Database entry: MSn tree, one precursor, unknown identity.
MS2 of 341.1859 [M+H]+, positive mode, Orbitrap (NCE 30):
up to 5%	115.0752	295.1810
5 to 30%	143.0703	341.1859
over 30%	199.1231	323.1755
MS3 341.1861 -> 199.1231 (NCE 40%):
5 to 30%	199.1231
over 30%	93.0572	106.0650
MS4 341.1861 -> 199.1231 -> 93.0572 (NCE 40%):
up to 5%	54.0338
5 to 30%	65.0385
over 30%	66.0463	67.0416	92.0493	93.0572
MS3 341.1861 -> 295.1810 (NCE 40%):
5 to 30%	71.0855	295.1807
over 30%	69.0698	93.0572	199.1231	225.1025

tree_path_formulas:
C20H25N2O3+ -(C7H10O3)-> C13H15N2+ -(C7H8N)-> C6H7N+
C20H25N2O3+ -(CH2O2)-> C19H23N2O+
{"formula": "C20H24N2O3", "name": "3,3-dimethyl-5-oxo-5-{3-[2-(4-pyridinyl)ethyl]anilino}pentanoic acid", "smiles": "CC(C)(CC(=O)O)CC(=O)Nc1cccc(CCc2ccncc2)c1"}
